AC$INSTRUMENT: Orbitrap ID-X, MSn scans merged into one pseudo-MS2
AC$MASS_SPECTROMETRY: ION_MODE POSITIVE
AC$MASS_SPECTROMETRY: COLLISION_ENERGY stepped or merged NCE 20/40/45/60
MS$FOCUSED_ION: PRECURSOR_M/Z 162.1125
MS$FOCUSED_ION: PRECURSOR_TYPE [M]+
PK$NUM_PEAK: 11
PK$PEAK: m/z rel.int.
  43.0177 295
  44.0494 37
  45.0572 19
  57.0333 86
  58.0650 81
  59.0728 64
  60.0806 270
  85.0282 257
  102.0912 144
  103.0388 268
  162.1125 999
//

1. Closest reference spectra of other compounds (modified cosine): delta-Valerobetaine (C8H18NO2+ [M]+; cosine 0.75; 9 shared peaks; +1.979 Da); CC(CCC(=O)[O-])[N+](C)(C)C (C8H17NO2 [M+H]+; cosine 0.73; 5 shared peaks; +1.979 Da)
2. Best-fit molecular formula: C7H16NO3+
3. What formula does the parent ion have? C7H16NO3+
4. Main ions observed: 103.0388 C4H7O3+; 102.0912 C5H12NO+; 85.0282 C4H5O2+; 60.0806 C3H10N+; 43.0177 C2H3O+
5. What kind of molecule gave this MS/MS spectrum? Organonitrogen compounds / Quaternary ammonium salts
6. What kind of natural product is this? Fatty acids; Fatty esters
7. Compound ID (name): L-carnitine
8. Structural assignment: C[N+](C)(C)CC(O)CC(=O)O
9. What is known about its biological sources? Homo sapiens, Caenorhabditis elegans
